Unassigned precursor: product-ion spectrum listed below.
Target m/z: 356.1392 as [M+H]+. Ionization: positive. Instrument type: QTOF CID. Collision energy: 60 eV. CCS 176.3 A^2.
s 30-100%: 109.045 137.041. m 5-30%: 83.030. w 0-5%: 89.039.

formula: C17H17F4N3O
smiles: Cc1ccc(F)cc1C(=O)N1CCCC(c2ncc(C(F)(F)F)[nH]2)C1
